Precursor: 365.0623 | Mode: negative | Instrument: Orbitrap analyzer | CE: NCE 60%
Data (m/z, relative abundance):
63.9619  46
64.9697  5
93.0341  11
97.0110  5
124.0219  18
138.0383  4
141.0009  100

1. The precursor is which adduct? [M-H]-
2. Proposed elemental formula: C16H18N2O4S2
3. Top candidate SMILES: O=C(O)C(c1ccsc1)N1CCN(S(=O)(=O)c2ccccc2)CC1
